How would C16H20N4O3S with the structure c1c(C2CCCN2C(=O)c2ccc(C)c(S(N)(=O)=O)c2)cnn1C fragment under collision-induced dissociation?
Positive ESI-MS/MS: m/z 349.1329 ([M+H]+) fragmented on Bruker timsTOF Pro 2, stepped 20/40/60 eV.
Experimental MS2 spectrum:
strong (>30%): 198.0226 349.1334
medium (5-30%): 89.0387 117.0339 133.0765 134.9904 135.0918 151.9930 153.0005 180.9962 186.0915 199.0875 200.0203 239.1170 267.0802 268.1445
CCS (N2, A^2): 173.9
